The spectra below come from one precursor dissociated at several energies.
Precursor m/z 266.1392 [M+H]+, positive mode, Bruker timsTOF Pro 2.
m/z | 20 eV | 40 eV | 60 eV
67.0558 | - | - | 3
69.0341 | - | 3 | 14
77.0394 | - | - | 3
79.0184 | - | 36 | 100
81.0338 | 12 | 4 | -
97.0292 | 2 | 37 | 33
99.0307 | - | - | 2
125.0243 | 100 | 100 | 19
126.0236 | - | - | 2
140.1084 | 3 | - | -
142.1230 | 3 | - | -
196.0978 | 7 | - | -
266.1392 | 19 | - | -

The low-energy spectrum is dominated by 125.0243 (C6H5O3+), the high-energy spectrum by 79.0184 (C5H3O+).
{"fragments": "125.0243 C6H5O3+; 97.0292 C5H5O2+; 81.0338 C5H5O+; 79.0184 C5H3O+; 69.0341 C4H5O+", "formula": "C14H19NO4", "smiles": "O=C(O)c1ccc(CN(CC2CCOC2)C2CC2)o1"}
